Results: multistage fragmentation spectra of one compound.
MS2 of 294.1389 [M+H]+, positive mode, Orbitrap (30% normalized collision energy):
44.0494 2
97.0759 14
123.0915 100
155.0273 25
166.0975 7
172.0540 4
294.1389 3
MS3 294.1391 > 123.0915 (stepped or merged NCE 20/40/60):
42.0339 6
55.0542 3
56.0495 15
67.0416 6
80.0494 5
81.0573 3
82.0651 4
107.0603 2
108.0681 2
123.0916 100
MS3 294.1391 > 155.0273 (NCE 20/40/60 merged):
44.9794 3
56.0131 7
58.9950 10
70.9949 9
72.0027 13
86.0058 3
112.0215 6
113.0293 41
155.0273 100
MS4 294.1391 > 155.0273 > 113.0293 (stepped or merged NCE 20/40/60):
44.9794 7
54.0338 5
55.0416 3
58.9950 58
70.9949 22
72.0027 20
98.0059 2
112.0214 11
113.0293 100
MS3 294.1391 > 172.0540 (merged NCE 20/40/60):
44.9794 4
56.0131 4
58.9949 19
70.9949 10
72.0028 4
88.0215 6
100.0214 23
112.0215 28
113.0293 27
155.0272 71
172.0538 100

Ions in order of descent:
C13H20N5OS+ -(C6H9N3OS)-> C7H11N2+
C13H20N5OS+ -(C7H13N3)-> C6H7N2OS+ -(CNO)-> C5H7NS+
C13H20N5OS+ -(C7H10N2)-> C6H10N3OS+
MolecularFormula:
C13H19N5OS
Top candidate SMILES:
Cc1ncc(CNC(=O)NC(C)c2cnn(C)c2C)s1
